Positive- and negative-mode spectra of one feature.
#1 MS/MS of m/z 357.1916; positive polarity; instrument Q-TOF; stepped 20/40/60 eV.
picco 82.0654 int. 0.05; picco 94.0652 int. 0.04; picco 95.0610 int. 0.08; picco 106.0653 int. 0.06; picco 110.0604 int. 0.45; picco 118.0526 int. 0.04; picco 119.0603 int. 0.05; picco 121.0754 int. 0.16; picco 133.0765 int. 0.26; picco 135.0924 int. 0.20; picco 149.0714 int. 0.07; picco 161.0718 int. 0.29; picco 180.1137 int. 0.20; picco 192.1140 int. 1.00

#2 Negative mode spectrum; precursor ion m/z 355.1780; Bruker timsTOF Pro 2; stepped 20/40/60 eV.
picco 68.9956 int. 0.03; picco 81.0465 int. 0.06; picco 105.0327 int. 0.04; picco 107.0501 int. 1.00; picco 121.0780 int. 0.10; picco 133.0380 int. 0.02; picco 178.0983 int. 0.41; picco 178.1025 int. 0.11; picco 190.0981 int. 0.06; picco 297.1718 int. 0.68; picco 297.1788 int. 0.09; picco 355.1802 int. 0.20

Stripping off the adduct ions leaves 356.1843 from 357.1916 as [M+H]+, 356.1853 from 355.1780 as [M-H]-.
Q: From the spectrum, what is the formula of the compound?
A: C19H24N4O3
Q: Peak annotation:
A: from the [M+H]+ precursor, 192.1140 C10H14N3O+; 161.0718 C9H9N2O+; 135.0924 C8H11N2+; 133.0765 C8H9N2+; 110.0604 C6H8NO+
Q: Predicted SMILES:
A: Cc1ccc(OCC(=O)NCC2CC(=O)N(C)C2c2cnn(C)c2)cc1
